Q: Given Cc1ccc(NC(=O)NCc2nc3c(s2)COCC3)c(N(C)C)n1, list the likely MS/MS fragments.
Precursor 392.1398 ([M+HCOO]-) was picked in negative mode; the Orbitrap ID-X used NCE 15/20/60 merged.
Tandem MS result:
30-100%	346.1340 [C16H20N5O2S-], 195.0233 [C8H7N2O2S-], 165.0128 [C7H5N2OS-], 150.1036 [C8H12N3-], 44.9979
5-30%	135.0797 [C7H9N3-], 110.0066 [C5H4NS-]
0-5%	316.1239 [C15H18N5OS-], 303.1291, 136.0096 [C6H4N2S-]
